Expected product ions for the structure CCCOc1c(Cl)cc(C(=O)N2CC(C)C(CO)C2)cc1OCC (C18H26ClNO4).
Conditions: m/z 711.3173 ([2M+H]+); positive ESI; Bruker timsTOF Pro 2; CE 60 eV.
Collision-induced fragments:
142.0869:7 199.0165:70 241.0630:46 314.1159:13 356.1632:100
CCS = 264.4
